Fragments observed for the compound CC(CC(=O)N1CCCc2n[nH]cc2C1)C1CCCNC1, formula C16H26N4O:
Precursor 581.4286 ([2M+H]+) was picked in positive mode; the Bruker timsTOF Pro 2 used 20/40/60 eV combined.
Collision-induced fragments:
291.2181  1000 <C16H27N4O+>
154.1245  134 <C9H16NO+>
138.1034  100 <C7H12N3+>
121.0751  26 <C7H9N2+>
CCS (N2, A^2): 231.3
